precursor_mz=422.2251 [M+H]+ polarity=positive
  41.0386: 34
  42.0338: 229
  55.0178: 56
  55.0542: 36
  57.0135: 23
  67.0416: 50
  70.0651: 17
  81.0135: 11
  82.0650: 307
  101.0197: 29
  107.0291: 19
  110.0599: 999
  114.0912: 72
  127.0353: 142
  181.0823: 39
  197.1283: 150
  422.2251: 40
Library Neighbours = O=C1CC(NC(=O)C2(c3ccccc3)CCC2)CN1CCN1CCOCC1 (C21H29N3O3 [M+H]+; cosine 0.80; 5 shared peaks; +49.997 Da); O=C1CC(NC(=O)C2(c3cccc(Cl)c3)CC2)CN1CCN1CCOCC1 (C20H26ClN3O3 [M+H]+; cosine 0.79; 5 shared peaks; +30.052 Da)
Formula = C22H29F2N3O3
Smiles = O=C1CC(NC(=O)C2(c3ccc(F)cc3F)CCCC2)CN1CCN1CCOCC1
Instrument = Orbitrap ID-X, MSn scans merged into one pseudo-MS2
Collision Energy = stepped or merged NCE 20/40/45/60
